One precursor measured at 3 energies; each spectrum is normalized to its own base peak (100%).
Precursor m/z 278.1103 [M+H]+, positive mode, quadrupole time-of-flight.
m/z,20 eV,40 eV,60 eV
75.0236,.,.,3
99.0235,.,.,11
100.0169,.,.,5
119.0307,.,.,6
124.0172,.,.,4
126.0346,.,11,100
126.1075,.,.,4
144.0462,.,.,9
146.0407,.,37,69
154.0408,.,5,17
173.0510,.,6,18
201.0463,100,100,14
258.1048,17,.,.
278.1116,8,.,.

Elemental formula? C14H13F2N3O. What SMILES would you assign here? CC(F)CNC(=O)c1ccc(-c2cncnc2)cc1F. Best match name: 2-fluoro-N-(2-fluoropropyl)-4-(pyrimidin-5-yl)benzamide.
